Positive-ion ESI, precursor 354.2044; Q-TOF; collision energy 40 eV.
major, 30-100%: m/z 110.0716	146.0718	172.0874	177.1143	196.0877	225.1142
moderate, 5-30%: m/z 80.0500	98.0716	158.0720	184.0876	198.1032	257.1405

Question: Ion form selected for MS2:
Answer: [M+H]+
Question: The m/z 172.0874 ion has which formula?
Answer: C10H10N3+
Question: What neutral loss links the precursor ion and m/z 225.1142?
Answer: C5H11N3O
Question: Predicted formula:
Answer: C18H23N7O
Question: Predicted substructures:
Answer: methoxy; tertiary amine; pyridine; pyrrolidine; imidazole
Question: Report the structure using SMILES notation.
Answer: COC1CC(c2nc(-c3cccnc3)c[nH]2)N(Cc2nnc(C)n2C)C1
